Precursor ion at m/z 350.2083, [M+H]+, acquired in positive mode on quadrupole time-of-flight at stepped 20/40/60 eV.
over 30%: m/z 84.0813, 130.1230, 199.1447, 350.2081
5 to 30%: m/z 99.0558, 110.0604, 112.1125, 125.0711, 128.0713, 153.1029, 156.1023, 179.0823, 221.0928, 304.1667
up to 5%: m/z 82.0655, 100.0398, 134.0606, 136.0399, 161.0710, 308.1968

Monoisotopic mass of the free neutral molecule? 349.2002. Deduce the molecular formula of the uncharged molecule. C18H27N3O4. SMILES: CCOC1CCN(C(=O)NCCOc2cccc(NC(C)=O)c2)CC1.
